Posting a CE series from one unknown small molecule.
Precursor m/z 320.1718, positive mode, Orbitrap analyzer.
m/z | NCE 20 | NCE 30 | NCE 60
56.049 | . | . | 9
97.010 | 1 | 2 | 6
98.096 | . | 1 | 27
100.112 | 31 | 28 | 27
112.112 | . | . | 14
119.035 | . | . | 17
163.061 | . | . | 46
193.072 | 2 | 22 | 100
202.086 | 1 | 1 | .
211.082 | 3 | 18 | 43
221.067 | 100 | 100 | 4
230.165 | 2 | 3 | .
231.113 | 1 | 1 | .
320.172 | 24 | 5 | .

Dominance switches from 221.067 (C9H9N4O3+) to 193.072 (C8H9N4O2+) across the collision energy range.
Question: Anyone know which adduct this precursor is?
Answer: [M+H]+
Question: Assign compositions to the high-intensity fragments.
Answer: 221.067 C9H9N4O3+, 193.072 C8H9N4O2+, 163.061 C7H7N4O+, 119.035 C5H3N4+, 112.112 C7H14N+, 100.112 C6H14N+, 98.096 C6H12N+
Question: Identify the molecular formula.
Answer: C15H21N5O3
Question: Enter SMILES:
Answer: CC1CCN(C(=O)Cn2cnc3c(cnn3CCO)c2=O)CC1
